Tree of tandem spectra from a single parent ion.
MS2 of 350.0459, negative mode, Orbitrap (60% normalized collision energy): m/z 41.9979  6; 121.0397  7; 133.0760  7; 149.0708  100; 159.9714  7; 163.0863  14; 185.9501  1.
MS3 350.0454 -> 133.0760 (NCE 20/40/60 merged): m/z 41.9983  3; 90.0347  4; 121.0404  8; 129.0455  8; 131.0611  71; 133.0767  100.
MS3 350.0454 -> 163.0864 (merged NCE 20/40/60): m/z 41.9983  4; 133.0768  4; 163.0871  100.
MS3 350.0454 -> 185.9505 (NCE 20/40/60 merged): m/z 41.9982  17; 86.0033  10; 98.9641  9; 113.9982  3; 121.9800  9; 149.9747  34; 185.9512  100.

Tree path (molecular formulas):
C16H14Cl2N3O2- -(C7H3Cl2NO)-> C9H11N2O-
C16H14Cl2N3O2- -(C9H12N2O)-> C7H2Cl2NO-
adduct: [M-H]-
formula: C16H15Cl2N3O2
smiles: O=C(Cn1cnc2c(c1=O)CCCC2)Nc1ccc(Cl)c(Cl)c1
